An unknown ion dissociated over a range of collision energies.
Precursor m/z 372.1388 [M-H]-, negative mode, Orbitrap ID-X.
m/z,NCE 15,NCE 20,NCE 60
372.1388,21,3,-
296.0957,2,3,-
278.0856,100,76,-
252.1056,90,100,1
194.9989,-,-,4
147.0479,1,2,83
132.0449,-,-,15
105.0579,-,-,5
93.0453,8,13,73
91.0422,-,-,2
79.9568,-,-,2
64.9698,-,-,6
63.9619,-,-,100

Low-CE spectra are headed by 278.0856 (C14H16NO3S-); high-CE spectra are headed by 63.9619 (O2S-).
Label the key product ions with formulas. 278.0856 C14H16NO3S-; 252.1056 C13H18NO2S-; 147.0479 C6H11O2S-; 132.0449 C8H6NO-; 93.0453 C5H5N2-; 63.9619 O2S-
Provide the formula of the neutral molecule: C19H23N3O3S
2D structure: O=C(Nc1cccnc1)Nc1cccc(CS(=O)(=O)C2CCCCC2)c1
